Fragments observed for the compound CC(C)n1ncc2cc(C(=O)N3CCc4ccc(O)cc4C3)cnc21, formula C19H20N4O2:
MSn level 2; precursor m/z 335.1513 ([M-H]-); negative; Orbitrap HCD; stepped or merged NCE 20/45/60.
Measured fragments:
# Dominant [30-100%]
119.0497	335.1513
# Intermediate [5-30%]
146.0605	198.0551
# Minor [0-5%]
41.9980	144.0448	160.0875	174.0551	215.0931	293.1040
